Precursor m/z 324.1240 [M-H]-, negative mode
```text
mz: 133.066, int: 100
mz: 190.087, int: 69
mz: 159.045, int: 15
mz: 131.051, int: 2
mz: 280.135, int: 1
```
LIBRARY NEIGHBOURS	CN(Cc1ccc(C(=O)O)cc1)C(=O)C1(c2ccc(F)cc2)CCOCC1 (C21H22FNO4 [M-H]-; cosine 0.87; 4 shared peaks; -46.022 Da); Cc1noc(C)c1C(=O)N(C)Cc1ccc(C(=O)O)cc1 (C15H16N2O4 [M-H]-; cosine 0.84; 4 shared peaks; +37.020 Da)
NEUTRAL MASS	325.1314
CANDIDATE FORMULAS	C19H19NO4 (-0.4 ppm), C12H16F5N5 (-4.0 ppm), C13H28NO2PS2 (+4.2 ppm), C12H19ClF3N5 (+9.7 ppm); 45 CHNOPSFCl formulas within 10 ppm
FORMULA	C19H19NO4
FRAGMENTS	190.087 C11H12NO2-; 159.045 C10H7O2-; 133.066 C9H9O-
SMILES	CN(Cc1ccc(C(=O)O)cc1)C(=O)C1CCOc2ccccc21
NAME	4-{[1-(3,4-dihydro-2H-1-benzopyran-4-yl)-N-methylformamido]methyl}benzoic acid
INSTRUMENT	Bruker timsTOF Pro 2
COLLISION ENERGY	40 eV
CCS	200.6
